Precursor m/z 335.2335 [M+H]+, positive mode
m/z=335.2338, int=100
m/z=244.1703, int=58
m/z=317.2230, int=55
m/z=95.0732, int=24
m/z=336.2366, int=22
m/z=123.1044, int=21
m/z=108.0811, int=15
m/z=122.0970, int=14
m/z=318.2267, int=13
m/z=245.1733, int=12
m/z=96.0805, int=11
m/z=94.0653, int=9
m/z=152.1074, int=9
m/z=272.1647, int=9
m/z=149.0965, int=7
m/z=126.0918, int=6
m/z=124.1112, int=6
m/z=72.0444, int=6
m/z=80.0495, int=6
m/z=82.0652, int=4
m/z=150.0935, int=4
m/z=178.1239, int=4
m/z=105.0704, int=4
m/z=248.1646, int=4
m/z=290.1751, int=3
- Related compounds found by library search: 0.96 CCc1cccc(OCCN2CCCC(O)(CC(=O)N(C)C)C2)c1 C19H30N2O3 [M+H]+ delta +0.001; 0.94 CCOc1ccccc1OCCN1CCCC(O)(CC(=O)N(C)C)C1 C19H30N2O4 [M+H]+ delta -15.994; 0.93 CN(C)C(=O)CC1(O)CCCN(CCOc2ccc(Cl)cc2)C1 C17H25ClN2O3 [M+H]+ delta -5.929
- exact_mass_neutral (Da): 334.2256
- Molecular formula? C19H30N2O3
- Detected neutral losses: H2O (water) to 317.2230
- SMILES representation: Cc1ccc(C)c(OCCN2CCCC(O)(CC(=O)N(C)C)C2)c1
- What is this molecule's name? 2-{1-[2-(2,5-dimethylphenoxy)ethyl]-3-hydroxypiperidin-3-yl}-N,N-dimethylacetamide
- Which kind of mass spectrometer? Bruker timsTOF Pro 2
- Which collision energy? stepped 20/40/60 eV
- Collision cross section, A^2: 184.7
